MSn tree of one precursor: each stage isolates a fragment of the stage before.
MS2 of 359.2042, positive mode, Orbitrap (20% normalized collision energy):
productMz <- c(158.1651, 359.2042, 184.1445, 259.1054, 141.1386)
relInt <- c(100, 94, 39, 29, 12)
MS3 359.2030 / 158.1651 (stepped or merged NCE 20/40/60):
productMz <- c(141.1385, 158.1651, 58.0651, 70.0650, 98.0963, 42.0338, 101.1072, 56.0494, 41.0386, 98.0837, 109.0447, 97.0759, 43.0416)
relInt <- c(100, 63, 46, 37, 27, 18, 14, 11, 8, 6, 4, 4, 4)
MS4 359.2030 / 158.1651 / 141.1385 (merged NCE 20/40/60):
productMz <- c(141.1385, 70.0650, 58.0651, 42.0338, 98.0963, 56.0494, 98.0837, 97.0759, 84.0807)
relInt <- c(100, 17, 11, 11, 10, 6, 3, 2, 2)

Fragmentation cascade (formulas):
C17H26F3N4O+, minus C9H6F3NO gives C8H20N3+, minus H3N gives C8H17N2+
{"adduct": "[M+H]+", "formula": "C17H25F3N4O", "smiles": "CC(CN1CCN(C)CC1)NC(=O)NCc1cccc(C(F)(F)F)c1"}
